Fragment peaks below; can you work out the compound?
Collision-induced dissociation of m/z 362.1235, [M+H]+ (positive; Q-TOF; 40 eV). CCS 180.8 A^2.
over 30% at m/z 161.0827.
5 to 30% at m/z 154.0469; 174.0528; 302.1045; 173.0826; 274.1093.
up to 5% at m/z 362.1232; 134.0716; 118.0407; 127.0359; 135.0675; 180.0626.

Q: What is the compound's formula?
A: C17H14F3N5O
Q: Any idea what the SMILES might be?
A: c1cccc(N2CCC(Nc3ncnc4[nH]ccc34)C2=O)c1C(F)(F)F
